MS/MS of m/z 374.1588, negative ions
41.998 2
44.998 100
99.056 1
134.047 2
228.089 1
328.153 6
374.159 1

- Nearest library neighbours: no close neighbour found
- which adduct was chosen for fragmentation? [M+HCOO]-
- Elemental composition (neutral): C15H19N7O2
- Diagnostic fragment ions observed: 41.998 = cyanate
- Compound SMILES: O=C1CN(C(=O)C2CCN(c3ccc4nncn4n3)CC2)CCN1
- Which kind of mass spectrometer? Orbitrap ID-X, MSn scans merged into one pseudo-MS2
- Energy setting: stepped or merged NCE 15/20/40/60
